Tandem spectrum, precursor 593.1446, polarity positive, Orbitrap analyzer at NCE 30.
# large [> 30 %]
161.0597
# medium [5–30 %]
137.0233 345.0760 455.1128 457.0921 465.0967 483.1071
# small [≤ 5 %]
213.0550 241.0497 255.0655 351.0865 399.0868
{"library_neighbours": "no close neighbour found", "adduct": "[M+H]+", "formula": "C34H24O10", "fragments": "457.0921 C26H17O8+; 161.0597 C10H9O2+; 137.0233 C7H5O3+", "class": "Phenylpropanoids and polyketides / 2-arylbenzofuran flavonoids", "groups": "ketone; phenol; benzene ring; furan; epoxide", "smiles": "CC12CC(c3ccc(O)cc3O1)C13OC1(c1ccc(O)cc1O)Oc1cc(-c4cc5ccc(O)cc5o4)cc(O)c1C3C2=O", "name": "Mulberrofuran q", "main_family": "Moraceae"}
